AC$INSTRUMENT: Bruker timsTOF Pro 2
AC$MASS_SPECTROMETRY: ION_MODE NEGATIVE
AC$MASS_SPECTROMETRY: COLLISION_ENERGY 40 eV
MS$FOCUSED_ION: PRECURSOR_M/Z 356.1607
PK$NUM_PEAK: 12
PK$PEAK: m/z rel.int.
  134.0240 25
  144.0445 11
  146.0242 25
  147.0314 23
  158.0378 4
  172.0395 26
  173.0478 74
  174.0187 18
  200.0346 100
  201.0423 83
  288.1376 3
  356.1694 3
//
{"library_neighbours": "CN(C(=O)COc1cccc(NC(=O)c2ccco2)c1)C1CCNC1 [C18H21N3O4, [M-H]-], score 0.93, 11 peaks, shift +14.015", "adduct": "[M-H]-", "formula": "C19H23N3O4", "precursor_ion": "C19H22N3O4-", "smiles": "CN(C(=O)COc1cccc(NC(=O)c2ccco2)c1)C1CCNCC1"}
